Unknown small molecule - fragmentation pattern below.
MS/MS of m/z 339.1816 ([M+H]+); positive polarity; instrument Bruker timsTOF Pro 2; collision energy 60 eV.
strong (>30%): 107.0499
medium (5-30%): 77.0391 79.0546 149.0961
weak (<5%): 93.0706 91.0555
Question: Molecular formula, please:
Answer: C19H22N4O2
Question: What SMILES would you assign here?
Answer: c1(-c2noc(CN(C)Cc3cccc(OC(C)C)c3)n2)ccccn1
